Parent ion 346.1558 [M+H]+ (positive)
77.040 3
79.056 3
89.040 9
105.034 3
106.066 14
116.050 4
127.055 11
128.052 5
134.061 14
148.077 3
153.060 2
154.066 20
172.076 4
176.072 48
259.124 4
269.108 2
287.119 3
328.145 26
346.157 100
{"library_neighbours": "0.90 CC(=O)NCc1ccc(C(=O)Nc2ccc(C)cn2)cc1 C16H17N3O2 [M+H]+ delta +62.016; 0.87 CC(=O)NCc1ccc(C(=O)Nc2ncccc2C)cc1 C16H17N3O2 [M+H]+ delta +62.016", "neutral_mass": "345.1477", "formula": "C21H19N3O2", "fragments": "328.145 C21H18N3O+, 176.072 C10H10NO2+, 154.066 C11H8N+", "rdbe": "14", "smiles": "c1cccc(-c2ccc(NC(=O)c3ccc(CNC(C)=O)cc3)nc2)c1", "name": "4-(acetamidomethyl)-N-(5-phenylpyridin-2-yl)benzamide", "instrument": "Bruker timsTOF Pro 2", "collision_energy": "20/40/60 eV combined", "ccs": "195.2"}
